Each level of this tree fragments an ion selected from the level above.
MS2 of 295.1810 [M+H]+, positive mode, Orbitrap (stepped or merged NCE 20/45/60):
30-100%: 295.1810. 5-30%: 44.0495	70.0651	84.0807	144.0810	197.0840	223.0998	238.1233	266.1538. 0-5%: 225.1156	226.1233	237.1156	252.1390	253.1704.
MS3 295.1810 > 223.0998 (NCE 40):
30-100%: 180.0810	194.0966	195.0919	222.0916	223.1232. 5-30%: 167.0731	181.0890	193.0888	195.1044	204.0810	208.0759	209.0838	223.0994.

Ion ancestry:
C19H23N2O+ -(C4H10N)-> C15H13NO+
What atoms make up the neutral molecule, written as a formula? C19H22N2O. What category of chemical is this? Alkaloids and derivatives / Eburnan-type alkaloids. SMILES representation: c1cccc2c1c1c3n2C(=O)CC2(CC)CCCN(CC1)C32. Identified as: eburnamonine. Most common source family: Apocynaceae.
